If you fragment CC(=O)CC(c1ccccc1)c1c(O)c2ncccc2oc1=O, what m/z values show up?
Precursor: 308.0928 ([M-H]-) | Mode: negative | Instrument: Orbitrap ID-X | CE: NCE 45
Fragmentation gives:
57.034 (19), 83.013 (10), 118.029 (33), 157.065 (4), 162.019 (100), 224.071 (10), 251.058 (67), 308.092 (3)
